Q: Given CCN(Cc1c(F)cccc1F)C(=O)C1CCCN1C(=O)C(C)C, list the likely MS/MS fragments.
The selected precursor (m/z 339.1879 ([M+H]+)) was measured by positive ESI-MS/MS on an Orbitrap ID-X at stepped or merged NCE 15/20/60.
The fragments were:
strong (>30%): 70.065 168.102 140.107
weak (<5%): 43.054 41.038
